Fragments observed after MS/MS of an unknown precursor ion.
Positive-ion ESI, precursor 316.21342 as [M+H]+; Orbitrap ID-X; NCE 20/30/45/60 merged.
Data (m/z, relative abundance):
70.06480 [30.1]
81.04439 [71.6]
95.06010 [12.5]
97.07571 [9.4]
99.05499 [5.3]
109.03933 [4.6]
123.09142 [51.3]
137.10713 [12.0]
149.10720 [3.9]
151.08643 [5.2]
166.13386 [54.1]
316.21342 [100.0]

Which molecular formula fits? C17H25N5O. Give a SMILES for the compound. CC(C)n1ccc(CC(=O)N2CCCC(c3ccnn3C)C2)n1.
